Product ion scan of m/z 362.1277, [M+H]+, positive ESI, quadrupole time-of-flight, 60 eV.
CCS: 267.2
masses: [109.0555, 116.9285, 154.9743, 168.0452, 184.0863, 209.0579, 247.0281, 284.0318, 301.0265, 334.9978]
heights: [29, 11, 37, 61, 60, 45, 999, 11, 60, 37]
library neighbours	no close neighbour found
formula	C18H20ClN3O3
groups	amide, benzene ring, aryl chloride
name	N-{5-chloro-2-[(propan-2-yl)carbamoyl]phenyl}-2-cyclobutyl-1,3-oxazole-4-carboxamide
smiles	CC(C)NC(=O)c1ccc(Cl)cc1NC(=O)c1coc(C2CCC2)n1
